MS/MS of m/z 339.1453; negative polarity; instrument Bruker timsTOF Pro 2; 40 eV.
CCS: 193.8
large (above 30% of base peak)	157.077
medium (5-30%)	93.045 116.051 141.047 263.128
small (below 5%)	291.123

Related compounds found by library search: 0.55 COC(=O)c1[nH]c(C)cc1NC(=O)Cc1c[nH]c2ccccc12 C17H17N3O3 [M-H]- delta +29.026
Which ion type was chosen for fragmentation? [M+HCOO]-
Formulas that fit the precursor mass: C17H26S2 (-1.7 ppm), C9H19F5N4O (-2.7 ppm), C17H18N4O (-3.3 ppm), C10H23N4O4P (+4.8 ppm); 20 CHNOPSFCl formulas within 10 ppm
Based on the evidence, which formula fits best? C17H18N4O
What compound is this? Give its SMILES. Cc1nn(-c2ccccc2)cc1CNc1cnccc1CO
